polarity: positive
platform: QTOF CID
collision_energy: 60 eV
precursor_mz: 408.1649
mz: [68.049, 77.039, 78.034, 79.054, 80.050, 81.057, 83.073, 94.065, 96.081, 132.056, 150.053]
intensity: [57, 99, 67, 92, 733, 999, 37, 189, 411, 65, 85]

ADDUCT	[M+H]+
FORMULA	C19H20F3N5O2
RDBE	11
GROUPS	amide; tertiary amine; pyridine; pyrrolidine; trifluoromethyl; alkyne
SMILES	C#CCCN(C)CC(=O)N1CCC(c2nc(-c3ccccn3)no2)(C(F)(F)F)C1
